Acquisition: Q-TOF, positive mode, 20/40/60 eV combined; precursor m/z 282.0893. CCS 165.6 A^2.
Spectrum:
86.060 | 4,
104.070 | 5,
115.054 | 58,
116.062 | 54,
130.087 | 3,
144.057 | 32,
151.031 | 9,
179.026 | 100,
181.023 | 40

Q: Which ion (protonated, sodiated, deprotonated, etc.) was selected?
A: [M+H]+
Q: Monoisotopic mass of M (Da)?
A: 281.0819
Q: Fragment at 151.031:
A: C9H8Cl+
Q: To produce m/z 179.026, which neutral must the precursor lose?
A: C4H9NO2
Q: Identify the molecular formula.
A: C14H16ClNO3
Q: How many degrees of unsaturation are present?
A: 7
Q: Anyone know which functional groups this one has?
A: amide, alcohol, benzene ring, furan, aryl chloride
Q: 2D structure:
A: CC(NC(=O)C(C)(C)O)c1cc2cc(Cl)ccc2o1
